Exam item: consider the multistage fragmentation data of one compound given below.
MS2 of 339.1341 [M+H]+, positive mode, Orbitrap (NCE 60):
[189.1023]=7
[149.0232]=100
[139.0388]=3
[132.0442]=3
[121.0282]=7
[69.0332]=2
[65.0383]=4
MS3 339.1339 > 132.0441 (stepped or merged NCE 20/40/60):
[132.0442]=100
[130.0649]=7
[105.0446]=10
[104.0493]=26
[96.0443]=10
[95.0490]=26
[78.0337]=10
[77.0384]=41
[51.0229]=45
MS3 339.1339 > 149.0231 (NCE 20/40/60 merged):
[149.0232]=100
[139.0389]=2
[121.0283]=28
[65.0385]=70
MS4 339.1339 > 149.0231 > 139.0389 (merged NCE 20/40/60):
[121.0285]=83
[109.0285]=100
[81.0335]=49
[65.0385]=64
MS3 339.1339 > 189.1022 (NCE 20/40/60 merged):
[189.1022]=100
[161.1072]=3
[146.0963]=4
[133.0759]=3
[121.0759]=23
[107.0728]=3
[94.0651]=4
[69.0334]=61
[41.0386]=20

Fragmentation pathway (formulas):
C19H19N2O4+ -(C11H13NO3)-> C8H6NO+
C19H19N2O4+ -(C11H14N2O)-> C8H5O3+
C19H19N2O4+ -(C8H6O3)-> C11H13N2O+
formula: C19H18N2O4
smiles: Cc1cc(NC(=O)c2ccc3c(c2)OCO3)ccc1N1CCCC1=O
